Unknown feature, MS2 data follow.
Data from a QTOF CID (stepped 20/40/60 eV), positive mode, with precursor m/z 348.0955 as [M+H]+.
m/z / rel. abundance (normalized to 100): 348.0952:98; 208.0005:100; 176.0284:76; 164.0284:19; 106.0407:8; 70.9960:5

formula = C15H17N5OS2
smiles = CC(C)(C)c1nnc(CSCc2csc(-c3ncccn3)n2)o1
name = 2-[4-({[(5-tert-butyl-1,3,4-oxadiazol-2-yl)methyl]sulfanyl}methyl)-1,3-thiazol-2-yl]pyrimidine
